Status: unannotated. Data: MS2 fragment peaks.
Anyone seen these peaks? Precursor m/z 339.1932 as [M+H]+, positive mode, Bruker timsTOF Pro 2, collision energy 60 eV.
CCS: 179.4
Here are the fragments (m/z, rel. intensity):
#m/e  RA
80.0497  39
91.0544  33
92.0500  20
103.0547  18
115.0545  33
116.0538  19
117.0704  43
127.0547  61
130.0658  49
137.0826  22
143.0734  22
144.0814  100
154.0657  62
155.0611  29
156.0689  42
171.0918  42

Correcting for [M+H]+, the parent compound comes out at 339.1932 - 1.0073 = 338.1859 Da.
10 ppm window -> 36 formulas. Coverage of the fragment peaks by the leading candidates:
C18H22N6O +1.2 ppm, 97%
C15H23FN6O2 -2.2 ppm, 83%
C16H27N4O2P -3.7 ppm, 83%
C15H26N6OS -8.7 ppm, 86%
C18H27FN2OS +9.2 ppm, 82%
We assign C18H22N6O, which fits the MS/MS peaks best (+1.2 ppm; RDBE = 11).
Explaining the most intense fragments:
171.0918 C11H11N2+, loss of C7H12N4O
156.0689 C10H8N2+, loss of C8H15N4O
154.0657 C11H8N+, loss of C7H15N5O
91.0544 C7H7+, loss of C11H16N6O
80.0497 C5H6N+, loss of C13H17N5O
Which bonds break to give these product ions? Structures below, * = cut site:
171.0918 *Cc1cn[nH]c1-c1cccc(C)c1
156.0689 *c1cn[nH]c1-c1cccc(C)c1
91.0544 *c1cccc(C)c1
Record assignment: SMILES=COC1CN(Cc2cn[nH]c2-c2cccc(C)c2)CC1c1c[nH]nn1; formula=C18H22N6O
